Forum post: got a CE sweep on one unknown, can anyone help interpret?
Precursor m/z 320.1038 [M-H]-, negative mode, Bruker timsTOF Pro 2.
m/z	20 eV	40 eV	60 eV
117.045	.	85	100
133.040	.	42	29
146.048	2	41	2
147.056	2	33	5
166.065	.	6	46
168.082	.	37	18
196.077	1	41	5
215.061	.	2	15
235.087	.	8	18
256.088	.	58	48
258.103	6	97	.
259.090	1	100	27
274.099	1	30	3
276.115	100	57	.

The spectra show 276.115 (C17H14N3O-) as the strongest signal at low energy, with 117.045 (C7H5N2-) taking its place at high energy.
Fragments: 276.115 C17H14N3O-; 274.099 C17H12N3O-; 258.103 C17H12N3-; 256.088 C17H10N3-; 235.087 C15H11N2O-; 147.056 C8H7N2O-; 146.048 C8H6N2O-; 117.045 C7H5N2-
Formula: C18H15N3O3
Smiles: O=C(O)C1Cc2ccccc2CN1C(=O)c1ccc2nccn2c1
